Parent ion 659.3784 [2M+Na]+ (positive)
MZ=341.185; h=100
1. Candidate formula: C18H26N2O3
2. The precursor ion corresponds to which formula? C36H52N4NaO6+
3. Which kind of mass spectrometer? Bruker timsTOF Pro 2
4. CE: stepped 20/40/60 eV
5. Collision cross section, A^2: 259.4
